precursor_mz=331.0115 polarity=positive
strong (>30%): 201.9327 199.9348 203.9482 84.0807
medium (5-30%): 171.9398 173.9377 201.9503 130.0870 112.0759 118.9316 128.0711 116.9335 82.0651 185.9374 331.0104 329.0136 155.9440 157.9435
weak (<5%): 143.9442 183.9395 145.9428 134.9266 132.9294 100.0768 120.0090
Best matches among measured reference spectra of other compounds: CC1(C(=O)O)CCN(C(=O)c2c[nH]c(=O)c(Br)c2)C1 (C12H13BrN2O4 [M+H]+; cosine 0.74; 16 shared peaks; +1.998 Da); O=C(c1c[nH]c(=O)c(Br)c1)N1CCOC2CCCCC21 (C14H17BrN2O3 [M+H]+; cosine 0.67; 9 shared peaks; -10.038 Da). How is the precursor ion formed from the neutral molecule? [M+H]+. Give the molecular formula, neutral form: C12H15BrN2O2S. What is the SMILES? C(=O)(c1cc(Br)cs1)N(CC(N)=O)C1CCCC1. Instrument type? Bruker timsTOF Pro 2. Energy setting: 40 eV. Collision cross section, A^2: 164.7.
